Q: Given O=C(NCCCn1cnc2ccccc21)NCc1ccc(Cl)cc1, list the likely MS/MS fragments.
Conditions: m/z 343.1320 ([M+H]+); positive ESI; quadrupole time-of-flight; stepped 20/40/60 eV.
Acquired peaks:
89.0390, 0.06 (C7H5+)
98.0970, 0.03
119.0607, 0.05 (C7H7N2+)
125.0158, 1.00 (C7H6Cl+)
126.0918, 0.04
132.0448, 0.05 (C8H6NO+)
154.0870, 0.06
202.0978, 0.05 (C11H12N3O+)
225.0795, 0.89 (C11H14ClN2O+)
343.1329, 0.42 (C18H20ClN4O+)
